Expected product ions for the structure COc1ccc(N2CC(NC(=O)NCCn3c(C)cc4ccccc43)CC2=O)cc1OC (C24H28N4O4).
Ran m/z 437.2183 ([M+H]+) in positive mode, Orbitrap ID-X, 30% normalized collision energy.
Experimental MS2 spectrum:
87.0550	25	C3H7N2O+
128.1068	5
132.0803	3	C9H10N+
158.0960	2	C11H12N+
175.1229	11	C11H15N2+
201.1021	10	C12H13N2O+
218.1287	9	C12H16N3O+
220.0967	100	C12H14NO3+
237.1233	14	C12H17N2O3+
437.2191	3	C24H29N4O4+
